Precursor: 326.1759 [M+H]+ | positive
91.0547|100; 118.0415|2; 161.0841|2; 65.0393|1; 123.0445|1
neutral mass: 325.1678
formula: C20H23NO3
precursor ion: C20H24NO3+
fragments: 91.0547 C7H7+
smiles: CCCC(C(=O)N1CCOc2ccc(O)cc2C1)c1ccccc1
instrument: Bruker timsTOF Pro 2
collision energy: 60 eV
ccs: 177.8
